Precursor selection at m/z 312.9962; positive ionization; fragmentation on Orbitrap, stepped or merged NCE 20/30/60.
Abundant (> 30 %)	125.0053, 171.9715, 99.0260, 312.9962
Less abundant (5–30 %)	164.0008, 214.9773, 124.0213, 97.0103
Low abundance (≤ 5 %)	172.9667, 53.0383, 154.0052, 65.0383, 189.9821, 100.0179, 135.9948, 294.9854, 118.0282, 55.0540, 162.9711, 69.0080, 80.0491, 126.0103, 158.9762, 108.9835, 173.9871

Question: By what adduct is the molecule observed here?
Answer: [M+H]+
Question: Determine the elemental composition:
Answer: C13H10Cl2N2OS
Question: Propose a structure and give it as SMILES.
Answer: s1ccc(C)c1C(=O)NN=Cc1c(Cl)cccc1Cl
